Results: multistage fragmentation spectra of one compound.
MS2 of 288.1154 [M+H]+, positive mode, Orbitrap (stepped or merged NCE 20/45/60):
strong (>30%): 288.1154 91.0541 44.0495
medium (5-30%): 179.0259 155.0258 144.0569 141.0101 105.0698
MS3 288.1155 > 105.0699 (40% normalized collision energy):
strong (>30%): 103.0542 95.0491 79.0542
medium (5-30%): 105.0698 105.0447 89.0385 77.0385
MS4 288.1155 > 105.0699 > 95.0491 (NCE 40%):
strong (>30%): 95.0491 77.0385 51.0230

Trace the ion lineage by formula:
C17H19ClNO+ -(C9H10ClNO)-> C8H9+
State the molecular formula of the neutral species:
C17H18ClNO
Translate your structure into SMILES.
CN1CCc2cc(Cl)c(O)cc2C(c2ccccc2)C1
Which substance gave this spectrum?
UNII-UGT5535REQ
